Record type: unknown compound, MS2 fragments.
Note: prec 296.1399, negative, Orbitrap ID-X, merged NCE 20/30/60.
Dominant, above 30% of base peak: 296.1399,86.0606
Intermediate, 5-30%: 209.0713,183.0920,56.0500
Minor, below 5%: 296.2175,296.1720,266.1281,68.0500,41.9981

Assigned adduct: [M-H]-. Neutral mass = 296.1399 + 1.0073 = 297.1472 Da.
Note: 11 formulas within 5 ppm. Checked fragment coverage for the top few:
C9H23N5O4S +0.3 ppm, 100%
C17H19N3O2 -1.9 ppm, 100%
C8H21FN7O2P -2.2 ppm, 100%
C10H16FN9O +3.3 ppm, 100%
Candidate C17H19N3O2 preferred (-1.9 ppm, RDBE 10); candidates such as C9H23N5O4S achieve the same coverage only with more heteroatom kinds.
Taking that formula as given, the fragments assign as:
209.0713 C13H9N2O-, loss of morpholine (C4H9NO)
183.0920 C12H11N2-, loss of C5H7NO2
86.0606 C4H8NO-, loss of C13H10N2O
56.0500 C3H6N-, loss of C14H12N2O2
Pieces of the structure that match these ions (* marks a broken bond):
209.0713 *C(=O)Nc1cc(-c2cccnc2)ccc1C
183.0920 *Nc1cc(-c2cccnc2)ccc1C
86.0606 *N1CCOCC1
Formula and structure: C17H19N3O2; Cc1ccc(-c2cccnc2)cc1NC(=O)N1CCOCC1
